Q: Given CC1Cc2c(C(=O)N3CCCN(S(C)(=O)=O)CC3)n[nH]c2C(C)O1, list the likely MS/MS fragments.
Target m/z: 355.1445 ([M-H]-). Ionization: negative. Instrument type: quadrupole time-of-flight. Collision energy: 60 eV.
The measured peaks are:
63.962 15 O2S-
78.974 59 HNO2S-
78.986 22 CH3O2S-
80.050 10 C5H6N-
93.997 100 CH4NO2S-
104.990 2
105.045 2 C6H5N2-
106.068 3
107.062 95 C6H7N2-
117.046 7 C7H5N2-
120.013 35 C3H6NO2S-
131.060 4 C8H7N2-
133.078 3 C8H9N2-
176.085 12 C9H10N3O-
177.069 4 C9H9N2O2-
233.142 4 C12H17N4O-
CCS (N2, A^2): 183.5
